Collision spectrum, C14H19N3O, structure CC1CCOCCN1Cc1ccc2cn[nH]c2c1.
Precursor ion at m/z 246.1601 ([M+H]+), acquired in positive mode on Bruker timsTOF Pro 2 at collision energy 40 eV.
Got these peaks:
77.039 / 11, 103.054 / 6, 104.050 / 5, 116.108 / 3, 131.061 / 100
Ion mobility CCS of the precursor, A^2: 157.8
